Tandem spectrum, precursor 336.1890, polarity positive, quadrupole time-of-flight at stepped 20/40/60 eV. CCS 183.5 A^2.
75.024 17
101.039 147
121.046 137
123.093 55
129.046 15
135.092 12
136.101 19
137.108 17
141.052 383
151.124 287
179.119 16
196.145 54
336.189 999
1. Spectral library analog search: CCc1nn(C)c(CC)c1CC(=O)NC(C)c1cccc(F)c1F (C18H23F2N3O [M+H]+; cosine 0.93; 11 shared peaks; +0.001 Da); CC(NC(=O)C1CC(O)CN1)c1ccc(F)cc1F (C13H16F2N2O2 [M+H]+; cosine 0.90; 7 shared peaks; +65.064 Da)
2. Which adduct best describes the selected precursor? [M+H]+
3. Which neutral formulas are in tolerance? C18H23F2N3O (+2.4 ppm), C16H28F2NO2P (-2.5 ppm), C8H21F4N9O (+3.6 ppm); 25 CHNOPSFCl formulas within 10 ppm
4. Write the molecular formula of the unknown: C18H23F2N3O
5. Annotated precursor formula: C18H24F2N3O+
6. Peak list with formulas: 196.145 C10H18N3O+, 141.052 C8H7F2+
7. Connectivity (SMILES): CCc1nn(C)c(CC)c1CC(=O)NC(C)c1ccc(F)cc1F
